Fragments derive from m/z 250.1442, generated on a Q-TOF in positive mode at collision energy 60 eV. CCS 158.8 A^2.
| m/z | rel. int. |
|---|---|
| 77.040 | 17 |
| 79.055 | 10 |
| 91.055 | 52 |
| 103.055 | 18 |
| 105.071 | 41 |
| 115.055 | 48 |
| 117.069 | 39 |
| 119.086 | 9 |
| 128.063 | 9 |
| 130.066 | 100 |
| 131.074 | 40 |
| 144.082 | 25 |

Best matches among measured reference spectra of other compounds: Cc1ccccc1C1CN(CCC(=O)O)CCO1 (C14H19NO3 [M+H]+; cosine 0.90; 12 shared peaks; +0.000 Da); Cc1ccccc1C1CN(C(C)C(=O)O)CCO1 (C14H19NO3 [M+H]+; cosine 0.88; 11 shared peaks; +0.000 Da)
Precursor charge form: [M+H]+
Q: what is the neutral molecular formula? C14H19NO3
Informative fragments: 91.055 = benzyl/tropylium; 77.040 = phenyl
SMILES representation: Cc1ccccc1C1CN(CC(=O)O)C(C)CO1
What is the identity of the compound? 2-[5-methyl-2-(2-methylphenyl)morpholin-4-yl]acetic acid
